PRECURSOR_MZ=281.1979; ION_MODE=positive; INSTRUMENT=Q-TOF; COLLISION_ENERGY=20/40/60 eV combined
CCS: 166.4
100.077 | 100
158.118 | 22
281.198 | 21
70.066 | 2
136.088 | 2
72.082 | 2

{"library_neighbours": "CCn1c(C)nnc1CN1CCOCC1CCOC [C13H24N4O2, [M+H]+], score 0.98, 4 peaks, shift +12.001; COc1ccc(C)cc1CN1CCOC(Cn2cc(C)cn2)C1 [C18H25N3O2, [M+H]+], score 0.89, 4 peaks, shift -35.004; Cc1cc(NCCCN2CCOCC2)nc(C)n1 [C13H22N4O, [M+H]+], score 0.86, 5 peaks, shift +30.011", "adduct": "[M+H]+", "candidate_formulas": "C14H24N4O2 (+2.5 ppm), C9H25ClN8 (+5.5 ppm), C13H28O6 (+7.3 ppm), C11H28N4O2S (-9.5 ppm); 7 CHNOPSFCl formulas within 10 ppm", "formula": "C14H24N4O2", "smiles": "COCCC1COCCN1Cc1nnc(C2CC2)n1C"}
